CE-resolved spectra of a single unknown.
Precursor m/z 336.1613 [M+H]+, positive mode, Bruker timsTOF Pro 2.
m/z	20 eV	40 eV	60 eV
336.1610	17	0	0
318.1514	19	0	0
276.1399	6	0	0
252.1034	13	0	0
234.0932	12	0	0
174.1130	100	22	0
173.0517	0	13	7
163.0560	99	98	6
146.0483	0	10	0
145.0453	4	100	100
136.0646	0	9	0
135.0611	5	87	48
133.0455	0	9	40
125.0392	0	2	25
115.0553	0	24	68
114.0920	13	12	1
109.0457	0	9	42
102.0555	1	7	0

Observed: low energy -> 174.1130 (C8H16NO3+) base peak; high energy -> 145.0453 (C10H6F+) base peak.
What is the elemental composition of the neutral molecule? C18H22FNO4. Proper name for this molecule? 3-{1-[2-(3-fluorophenyl)cyclopropyl]-N-(oxan-4-yl)formamido}propanoic acid. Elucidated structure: O=C(O)CCN(C(=O)C1CC1c1cccc(F)c1)C1CCOCC1.
